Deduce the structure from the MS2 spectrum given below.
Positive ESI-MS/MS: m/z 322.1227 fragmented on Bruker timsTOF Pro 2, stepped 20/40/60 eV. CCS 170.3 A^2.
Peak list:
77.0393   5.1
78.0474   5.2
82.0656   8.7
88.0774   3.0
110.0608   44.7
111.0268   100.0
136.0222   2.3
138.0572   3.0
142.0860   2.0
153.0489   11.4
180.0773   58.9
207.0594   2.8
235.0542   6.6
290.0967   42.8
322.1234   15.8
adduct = [M+H]+
formula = C15H19N3O3S
smiles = COCCN1CC(c2nc(Cc3ccc(C)s3)no2)CC1=O
